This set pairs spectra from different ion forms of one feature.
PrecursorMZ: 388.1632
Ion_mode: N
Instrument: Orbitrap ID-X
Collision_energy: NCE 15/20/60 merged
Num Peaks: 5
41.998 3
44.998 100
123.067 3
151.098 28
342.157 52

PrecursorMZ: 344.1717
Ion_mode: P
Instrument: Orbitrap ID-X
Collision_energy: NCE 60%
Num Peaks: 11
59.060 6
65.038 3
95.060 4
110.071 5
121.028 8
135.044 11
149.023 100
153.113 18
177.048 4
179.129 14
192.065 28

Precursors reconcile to 343.1650 from 388.1632 as [M+HCOO]-; 343.1644 from 344.1717 as [M+H]+.
formula	C17H21N5O3
fragments	from the [M+H]+ precursor, 192.065 C10H10NO3+, 179.129 C9H15N4+, 153.113 C7H13N4+, 149.023 C8H5O3+, 135.044 C8H7O2+
smiles	CCNc1cc(NCCNC(=O)c2ccc3c(c2)OCO3)nc(C)n1
